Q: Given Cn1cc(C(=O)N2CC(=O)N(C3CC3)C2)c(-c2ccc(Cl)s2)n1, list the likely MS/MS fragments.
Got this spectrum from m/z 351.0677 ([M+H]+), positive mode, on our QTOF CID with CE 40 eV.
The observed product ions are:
MINOR [≤ 5 %]: m/z 183.963 190.020
INTERMEDIATE [5–30 %]: m/z 189.012 [C9H5N2OS+] 196.994 [C8H6ClN2S+]
DOMINANT [> 30 %]: m/z 224.989 [C9H6ClN2OS+]
